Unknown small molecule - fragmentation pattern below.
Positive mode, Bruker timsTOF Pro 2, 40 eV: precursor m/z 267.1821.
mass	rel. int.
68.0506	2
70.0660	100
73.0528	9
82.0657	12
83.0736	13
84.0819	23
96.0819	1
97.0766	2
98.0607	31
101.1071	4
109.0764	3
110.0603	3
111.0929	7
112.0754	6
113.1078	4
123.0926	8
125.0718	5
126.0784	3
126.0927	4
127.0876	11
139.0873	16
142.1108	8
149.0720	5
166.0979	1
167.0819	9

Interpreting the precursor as [M+H]+ gives M = 267.1821 - 1.0073, i.e. 266.1748 Da.
With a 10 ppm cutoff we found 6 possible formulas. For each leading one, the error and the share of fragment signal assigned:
C13H22N4O2 +2.1 ppm, 100%
C10H23FN4O3 -2.2 ppm, 56%
C11H27N2O3P -4.2 ppm, 56%
C8H23ClN8 +5.3 ppm, 55%
Taking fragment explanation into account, C13H22N4O2 ranks highest (+2.1 ppm; RDBE 5).
Top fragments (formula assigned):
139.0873 C7H11N2O+, loss of C6H12N2O
127.0876 C6H11N2O+, loss of C7H12N2O
98.0607 C5H8NO+, loss of C8H15N3O
84.0819 C5H10N+, loss of C8H13N3O2
83.0736 C5H9N+, loss of C8H14N3O2
82.0657 C5H8N+, loss of C8H15N3O2
70.0660 C4H8N+, loss of C9H15N3O2; pyrrolinium (proline/pyrrolidine immonium)
Annotation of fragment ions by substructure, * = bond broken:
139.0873 *COc1c(C)nn(C)c1C
127.0876 *C(=O)N1CCCC1CN
98.0607 *C(=O)N1CCCC1*
83.0736 *CC1CCCN1*
So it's O(CC(=O)N1CCCC1CN)c1c(C)nn(C)c1C, which fits C13H22N4O2.
